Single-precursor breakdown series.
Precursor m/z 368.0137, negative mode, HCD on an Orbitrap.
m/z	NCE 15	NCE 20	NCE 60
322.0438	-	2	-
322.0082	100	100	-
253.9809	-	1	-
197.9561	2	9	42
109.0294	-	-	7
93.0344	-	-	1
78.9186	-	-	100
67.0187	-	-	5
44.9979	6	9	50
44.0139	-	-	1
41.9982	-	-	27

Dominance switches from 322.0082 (C14H13BrNO3-) to 78.9186 (Br-) across the collision energy range.
- Ion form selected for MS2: [M+HCOO]-
- Give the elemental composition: C14H14BrNO3
- Which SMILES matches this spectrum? O=C(NCCC(O)c1ccoc1)c1cccc(Br)c1
